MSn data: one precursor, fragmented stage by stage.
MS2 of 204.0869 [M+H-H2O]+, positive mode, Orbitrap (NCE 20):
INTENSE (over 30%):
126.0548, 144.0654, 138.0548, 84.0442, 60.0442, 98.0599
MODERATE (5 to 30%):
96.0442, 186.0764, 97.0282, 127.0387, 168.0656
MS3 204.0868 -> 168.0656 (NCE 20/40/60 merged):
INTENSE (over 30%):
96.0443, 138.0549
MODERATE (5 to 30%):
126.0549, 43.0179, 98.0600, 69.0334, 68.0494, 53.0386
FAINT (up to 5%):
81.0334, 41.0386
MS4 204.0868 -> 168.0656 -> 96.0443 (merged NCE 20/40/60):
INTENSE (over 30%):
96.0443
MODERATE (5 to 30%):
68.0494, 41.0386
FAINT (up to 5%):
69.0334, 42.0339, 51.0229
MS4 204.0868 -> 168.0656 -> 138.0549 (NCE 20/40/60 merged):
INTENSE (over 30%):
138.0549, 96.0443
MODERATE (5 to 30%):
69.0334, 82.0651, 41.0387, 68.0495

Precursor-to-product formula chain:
C8H14NO5+ -(H4O2)-> C8H10NO3+ -(C3H4O2)-> C5H6NO+
C8H14NO5+ -(H4O2)-> C8H10NO3+ -(CH2O)-> C7H8NO2+
formula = C8H15NO6
np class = Carbohydrates > Aminosugars and aminoglycosides
smiles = CC(=O)NC1C(O)OC(CO)C(O)C1O
reported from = Homo sapiens, Escherichia coli, Caenorhabditis elegans
